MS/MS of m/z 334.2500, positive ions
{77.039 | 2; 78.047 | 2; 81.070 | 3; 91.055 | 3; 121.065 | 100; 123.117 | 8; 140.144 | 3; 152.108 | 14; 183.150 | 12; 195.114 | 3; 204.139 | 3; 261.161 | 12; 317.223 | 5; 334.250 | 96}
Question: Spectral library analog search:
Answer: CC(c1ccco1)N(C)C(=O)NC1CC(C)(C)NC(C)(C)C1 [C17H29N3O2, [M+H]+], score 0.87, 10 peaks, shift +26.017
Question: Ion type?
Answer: [M+H]+
Question: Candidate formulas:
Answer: C12H31N9S (+1.2 ppm), C19H31N3O2 (+3.3 ppm), C14H32ClN7 (+5.9 ppm), C12H28FN9O (+7.9 ppm); 10 CHNOPSFCl formulas within 10 ppm
Question: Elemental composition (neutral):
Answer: C19H31N3O2
Question: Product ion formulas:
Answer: 261.161 C15H21N2O2+, 183.150 C10H19N2O+, 152.108 C9H14NO+, 123.117 C9H15+, 121.065 C8H9O+
Question: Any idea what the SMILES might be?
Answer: COc1ccc(CN(C)C(=O)NC2CC(C)(C)NC(C)(C)C2)cc1
Question: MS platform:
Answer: Bruker timsTOF Pro 2
Question: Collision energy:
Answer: 20/40/60 eV combined
Question: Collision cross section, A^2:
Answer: 183.9
